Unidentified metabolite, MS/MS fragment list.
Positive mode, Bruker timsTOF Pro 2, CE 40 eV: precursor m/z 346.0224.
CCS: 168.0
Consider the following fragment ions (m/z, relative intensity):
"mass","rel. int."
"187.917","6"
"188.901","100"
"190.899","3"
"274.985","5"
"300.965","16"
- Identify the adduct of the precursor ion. [M+H]+
- Molecular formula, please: C12H16BrN3O2S
- Suggested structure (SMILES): CCNC(=O)N1CCC(NC(=O)c2cscc2Br)C1
- Name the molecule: 3-(4-bromothiophene-3-amido)-N-ethylpyrrolidine-1-carboxamide
